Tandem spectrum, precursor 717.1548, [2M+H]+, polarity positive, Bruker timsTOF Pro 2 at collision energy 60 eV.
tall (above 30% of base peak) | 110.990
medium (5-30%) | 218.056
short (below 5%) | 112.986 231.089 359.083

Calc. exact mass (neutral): 358.0736
Determine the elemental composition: C16H14N4O4S
Can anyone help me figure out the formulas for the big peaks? 218.056 C10H8N3O3+
SMILES: c1(C(=O)NC)cccc(NC(=O)Cn2nc(-c3cccs3)oc2=O)c1
